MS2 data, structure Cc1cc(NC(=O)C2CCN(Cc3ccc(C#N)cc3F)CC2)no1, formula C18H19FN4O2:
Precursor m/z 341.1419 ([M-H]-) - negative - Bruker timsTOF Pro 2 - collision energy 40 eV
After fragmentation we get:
High: 285.1159 97.0405 96.0332. Mid: 164.0825 150.0670. Low: 145.0779.
